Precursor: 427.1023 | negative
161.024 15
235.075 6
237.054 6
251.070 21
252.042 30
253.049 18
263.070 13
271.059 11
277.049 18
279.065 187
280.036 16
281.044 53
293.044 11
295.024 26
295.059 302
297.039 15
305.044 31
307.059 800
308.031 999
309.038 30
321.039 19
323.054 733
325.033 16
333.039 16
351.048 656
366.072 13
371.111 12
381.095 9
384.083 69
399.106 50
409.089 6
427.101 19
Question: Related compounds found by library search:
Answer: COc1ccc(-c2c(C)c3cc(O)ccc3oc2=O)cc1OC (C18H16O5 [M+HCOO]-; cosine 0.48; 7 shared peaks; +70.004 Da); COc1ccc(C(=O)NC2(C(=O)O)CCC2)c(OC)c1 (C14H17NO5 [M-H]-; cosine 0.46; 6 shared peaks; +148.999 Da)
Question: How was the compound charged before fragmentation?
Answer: [M-H]-
Question: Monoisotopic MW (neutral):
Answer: 428.1107
Question: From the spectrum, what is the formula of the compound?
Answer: C22H20O9
Question: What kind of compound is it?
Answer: 1-benzopyrans
Question: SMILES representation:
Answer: OC12C=COC1Oc1cc3oc4c(C(O)CC(C)(C)O)ccc(O)c4c(=O)c3c(O)c12
Question: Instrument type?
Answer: Orbitrap ID-X
Question: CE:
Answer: 45% (normalized)
